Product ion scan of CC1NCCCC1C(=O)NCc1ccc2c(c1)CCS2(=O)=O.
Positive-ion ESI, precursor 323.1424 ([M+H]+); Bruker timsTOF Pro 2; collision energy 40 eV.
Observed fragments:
(82.0657 3.3) <C5H8N+>
(91.0551 8.4) <C7H7+>
(98.0974 37.6) <C6H12N+>
(126.0920 20.6) <C7H12NO+>
(134.0192 2.7) <C8H6S+>
(135.0271 25.9) <C8H7S+>
(163.0223 100.0) <C9H7OS+>
(181.0328 83.2) <C9H9O2S+>
(280.1012 77.1) <C14H18NO3S+>
(323.1454 2.5) <C16H23N2O3S+>
